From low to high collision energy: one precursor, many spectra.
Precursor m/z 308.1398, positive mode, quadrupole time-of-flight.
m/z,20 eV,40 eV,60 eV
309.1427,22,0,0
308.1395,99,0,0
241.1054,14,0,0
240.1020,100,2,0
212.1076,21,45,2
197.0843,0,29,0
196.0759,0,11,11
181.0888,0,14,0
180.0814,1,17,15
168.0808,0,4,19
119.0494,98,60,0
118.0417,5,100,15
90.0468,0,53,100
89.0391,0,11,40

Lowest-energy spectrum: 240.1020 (C15H14NO2+) on top. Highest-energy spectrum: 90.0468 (C7H6+) on top.
adduct: [M+H]+
formula: C18H17N3O2
smiles: O=C(Nc1cccc(OC)c1)c1ccc(Cn2ccnc2)cc1
